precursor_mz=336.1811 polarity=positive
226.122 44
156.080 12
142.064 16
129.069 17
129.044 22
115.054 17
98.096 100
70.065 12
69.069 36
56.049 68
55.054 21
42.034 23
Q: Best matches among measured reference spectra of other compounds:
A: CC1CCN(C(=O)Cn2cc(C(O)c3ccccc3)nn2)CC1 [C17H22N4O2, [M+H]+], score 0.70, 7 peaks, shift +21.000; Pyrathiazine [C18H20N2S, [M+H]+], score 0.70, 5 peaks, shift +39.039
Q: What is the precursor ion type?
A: [M+H]+
Q: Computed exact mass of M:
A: 335.1746
Q: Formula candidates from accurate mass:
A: C19H21N5O (-2.3 ppm), C13H26ClF4N3 (-3.9 ppm), C16H30FNOS2 (-4.4 ppm); 13 CHNOPSFCl formulas within 5 ppm
Q: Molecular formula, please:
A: C19H21N5O
Q: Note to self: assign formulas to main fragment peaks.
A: 98.096 C6H12N+; 69.069 C5H9+; 56.049 C3H6N+
Q: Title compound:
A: 1-(3-CYCLOPROPYL-1,2,4-OXADIAZOL-5-YL)-4-(4-METHYLPIPERIDIN-1-YL)PHTHALAZINE
Q: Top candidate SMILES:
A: CC1CCN(c2nnc(-c3nc(C4CC4)no3)c3ccccc23)CC1
Q: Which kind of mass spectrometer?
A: Orbitrap ID-X
Q: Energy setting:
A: NCE 60%
